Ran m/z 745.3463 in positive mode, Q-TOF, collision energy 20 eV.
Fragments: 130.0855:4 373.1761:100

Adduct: [2M+H]+
Neutral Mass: 372.1685
Formula: C20H24N2O5
Fragments: 373.1761 C20H25N2O5+; 130.0855 C6H12NO2+
Smiles: c1(COc2ccc(CC(=O)N3CCCCC3C(=O)O)cc2)c(C)noc1C
Name: 1-(2-{4-[(3,5-dimethyl-1,2-oxazol-4-yl)methoxy]phenyl}acetyl)piperidine-2-carboxylic acid
